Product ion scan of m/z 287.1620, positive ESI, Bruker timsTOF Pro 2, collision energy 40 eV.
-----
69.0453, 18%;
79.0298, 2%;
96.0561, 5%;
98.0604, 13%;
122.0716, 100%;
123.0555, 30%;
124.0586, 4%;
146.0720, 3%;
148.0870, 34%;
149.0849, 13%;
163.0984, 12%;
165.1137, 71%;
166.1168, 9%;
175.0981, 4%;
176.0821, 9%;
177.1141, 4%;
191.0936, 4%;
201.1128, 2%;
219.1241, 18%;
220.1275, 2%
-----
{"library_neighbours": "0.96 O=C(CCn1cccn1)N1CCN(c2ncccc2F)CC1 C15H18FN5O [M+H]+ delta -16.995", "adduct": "[M+H]+", "formula": "C14H18N6O", "groups": "amide; piperazine; pyrazole; pyrimidine", "smiles": "O=C(CCn1cccn1)N1CCN(c2ncccn2)CC1"}
